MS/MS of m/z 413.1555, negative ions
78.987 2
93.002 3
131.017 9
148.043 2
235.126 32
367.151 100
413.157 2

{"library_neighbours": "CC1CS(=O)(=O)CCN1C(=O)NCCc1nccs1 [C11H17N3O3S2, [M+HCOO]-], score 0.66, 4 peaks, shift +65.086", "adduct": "[M+HCOO]-", "candidate_formulas": "C11H25N6O6P (-0.1 ppm), C18H25FN2O3S (+0.8 ppm), C12H26FN6O2PS (+3.6 ppm), C23H25ClO2 (+8.1 ppm), C15H29ClN2O4S (+9.9 ppm); 82 CHNOPSFCl formulas within 10 ppm", "formula": "C18H25FN2O3S", "fragments": "367.151 C18H24FN2O3S-, 235.126 C13H16FN2O-, 131.017 C5H7O2S-", "groups": "sulfone; urea; benzene ring; pyrrolidine; aryl fluoride", "smiles": "CC1(Cc2ccc(F)cc2)CCCN1C(=O)NC1CCCS(=O)(=O)C1", "instrument": "Bruker timsTOF Pro 2", "collision_energy": "20/40/60 eV combined", "ccs": "198.5"}
